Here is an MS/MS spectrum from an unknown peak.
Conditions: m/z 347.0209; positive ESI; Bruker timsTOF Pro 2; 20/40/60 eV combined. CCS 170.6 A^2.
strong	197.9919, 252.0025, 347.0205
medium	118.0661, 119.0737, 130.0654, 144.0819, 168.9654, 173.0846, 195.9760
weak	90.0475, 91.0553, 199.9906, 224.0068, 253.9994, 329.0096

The [M+H]+ assignment implies a neutral mass of 347.0209 - 1.0073 = 346.0136 Da.
Allowing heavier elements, C13H13BrF2N2O2 fits at +2.2 ppm (RDBE 7).
Identify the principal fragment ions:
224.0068 C10H11BrN+, loss of C3H3F2NO2
195.9760 C8H7BrN+, loss of C5H7F2NO2
130.0654 C9H8N+, loss of C4H6BrF2NO2
119.0737 C5H10FNO+, loss of C8H4BrFNO
118.0661 C5H9FNO+, loss of C8H5BrFNO
Verdict: c1(C)cc(N2CCC(NC(=O)C(F)F)C2=O)ccc1Br (formula C13H13BrF2N2O2).
